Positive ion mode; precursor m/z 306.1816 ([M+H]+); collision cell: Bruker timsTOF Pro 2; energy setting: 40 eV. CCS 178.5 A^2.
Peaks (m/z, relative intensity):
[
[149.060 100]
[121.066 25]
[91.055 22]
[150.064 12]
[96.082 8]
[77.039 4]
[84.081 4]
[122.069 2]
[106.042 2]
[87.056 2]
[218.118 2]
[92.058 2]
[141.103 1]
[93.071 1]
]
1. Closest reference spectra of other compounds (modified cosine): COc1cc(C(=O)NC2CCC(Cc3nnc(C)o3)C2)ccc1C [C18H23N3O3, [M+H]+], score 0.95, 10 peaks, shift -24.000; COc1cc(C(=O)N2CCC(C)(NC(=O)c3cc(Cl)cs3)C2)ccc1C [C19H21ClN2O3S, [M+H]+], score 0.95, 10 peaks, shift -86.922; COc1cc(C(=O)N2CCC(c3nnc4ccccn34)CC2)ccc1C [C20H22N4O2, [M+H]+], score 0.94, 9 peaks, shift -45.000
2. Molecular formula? C16H23N3O3
3. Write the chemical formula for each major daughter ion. 149.060 C9H9O2+, 121.066 C8H9O+, 96.082 C6H10N+, 91.055 C7H7+, 77.039 C6H5+
4. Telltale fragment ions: 84.081 = tetrahydropyridinium (piperidine type); 77.039 = phenyl
5. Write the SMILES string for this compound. COc1cc(C(=O)NC2CCN(CC(N)=O)CC2)ccc1C
